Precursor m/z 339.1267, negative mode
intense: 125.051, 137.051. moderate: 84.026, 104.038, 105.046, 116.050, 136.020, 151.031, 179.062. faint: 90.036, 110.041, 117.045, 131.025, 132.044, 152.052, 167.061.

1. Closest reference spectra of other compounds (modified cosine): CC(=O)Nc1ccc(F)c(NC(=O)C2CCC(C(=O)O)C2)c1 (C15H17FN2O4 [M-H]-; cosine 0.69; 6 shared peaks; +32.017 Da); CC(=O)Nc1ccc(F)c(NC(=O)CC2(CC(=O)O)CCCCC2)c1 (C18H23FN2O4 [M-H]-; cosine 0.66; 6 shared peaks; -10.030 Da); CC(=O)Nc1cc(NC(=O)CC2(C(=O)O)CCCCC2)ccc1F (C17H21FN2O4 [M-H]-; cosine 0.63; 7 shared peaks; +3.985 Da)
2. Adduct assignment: [M-H]-
3. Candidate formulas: C18H17FN4O2 (+1.2 ppm), C10H24N6O3S2 (-3.4 ppm), C14H26Cl2N2O3 (+5.7 ppm); 59 CHNOPSFCl formulas within 10 ppm
4. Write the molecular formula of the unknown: C18H17FN4O2
5. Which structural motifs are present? amide, aniline nitrogen, benzene ring, aryl fluoride
6. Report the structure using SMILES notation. CC(=O)Nc1ccc(F)c(NCc2nnc(Cc3ccccc3)o2)c1
7. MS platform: Bruker timsTOF Pro 2
8. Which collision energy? 60 eV
9. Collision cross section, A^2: 176.6
